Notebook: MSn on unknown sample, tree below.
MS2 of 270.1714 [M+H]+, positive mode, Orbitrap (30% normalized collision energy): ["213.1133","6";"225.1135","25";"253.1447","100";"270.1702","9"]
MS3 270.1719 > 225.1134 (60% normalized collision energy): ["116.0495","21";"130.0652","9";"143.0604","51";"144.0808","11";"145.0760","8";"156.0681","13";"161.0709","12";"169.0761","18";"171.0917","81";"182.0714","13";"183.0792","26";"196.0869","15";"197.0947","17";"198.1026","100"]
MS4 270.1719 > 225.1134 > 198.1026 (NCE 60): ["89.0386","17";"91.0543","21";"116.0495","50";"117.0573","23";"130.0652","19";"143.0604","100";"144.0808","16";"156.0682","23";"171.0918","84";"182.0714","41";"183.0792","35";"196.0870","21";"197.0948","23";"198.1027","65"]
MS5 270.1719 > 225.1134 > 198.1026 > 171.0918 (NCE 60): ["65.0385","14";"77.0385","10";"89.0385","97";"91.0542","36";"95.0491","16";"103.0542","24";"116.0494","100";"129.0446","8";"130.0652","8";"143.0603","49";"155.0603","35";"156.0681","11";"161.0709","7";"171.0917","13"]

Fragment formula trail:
C15H20N5+ -(C2H7N)-> C13H13N4+ -(CHN)-> C12H12N3+ -(CHN)-> C11H11N2+
1. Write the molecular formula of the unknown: C15H19N5
2. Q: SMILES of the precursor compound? c1cc2nc(NCCCN)c3ncc(C)n3c2cc1C
